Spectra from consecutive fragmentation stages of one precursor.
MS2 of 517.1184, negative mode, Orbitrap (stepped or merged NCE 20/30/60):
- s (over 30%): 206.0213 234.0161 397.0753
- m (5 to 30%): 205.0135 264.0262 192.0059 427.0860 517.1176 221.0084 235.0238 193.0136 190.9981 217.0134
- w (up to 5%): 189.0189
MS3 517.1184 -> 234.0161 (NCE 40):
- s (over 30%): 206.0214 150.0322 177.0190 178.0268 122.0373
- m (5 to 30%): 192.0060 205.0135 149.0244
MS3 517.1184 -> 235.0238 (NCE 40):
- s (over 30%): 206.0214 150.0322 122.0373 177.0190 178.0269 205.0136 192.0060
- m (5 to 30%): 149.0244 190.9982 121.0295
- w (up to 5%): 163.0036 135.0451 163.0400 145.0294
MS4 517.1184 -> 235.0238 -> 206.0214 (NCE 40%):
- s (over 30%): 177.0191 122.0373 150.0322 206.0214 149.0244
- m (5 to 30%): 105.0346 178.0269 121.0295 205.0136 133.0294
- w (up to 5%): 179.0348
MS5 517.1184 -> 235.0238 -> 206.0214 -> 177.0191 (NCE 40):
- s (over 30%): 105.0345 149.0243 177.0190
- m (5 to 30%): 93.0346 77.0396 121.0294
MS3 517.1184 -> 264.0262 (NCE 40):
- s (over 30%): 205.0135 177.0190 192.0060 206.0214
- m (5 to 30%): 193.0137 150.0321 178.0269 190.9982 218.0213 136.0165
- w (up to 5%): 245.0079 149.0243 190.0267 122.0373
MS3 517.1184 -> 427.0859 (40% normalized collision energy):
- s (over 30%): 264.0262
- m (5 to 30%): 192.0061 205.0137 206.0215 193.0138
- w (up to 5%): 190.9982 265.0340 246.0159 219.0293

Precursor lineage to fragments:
C21H25O15- -(C10H19O9)-> C11H6O6-
C21H25O15- -(C10H18O9)-> C11H7O6- -(CHO)-> C10H6O5- -(CHO)-> C9H5O4-
C21H25O15- -(C9H17O8)-> C12H8O7-
C21H25O15- -(C3H6O3)-> C18H19O12-
Determine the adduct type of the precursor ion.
[M-H]-
Q: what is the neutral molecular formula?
C21H26O15
Structure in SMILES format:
O=c1ccc2c(O)c(C3OC(CO)C(O)C(O)C3O)c(O)c(OC3OC(CO)C(O)C(O)C3O)c2o1
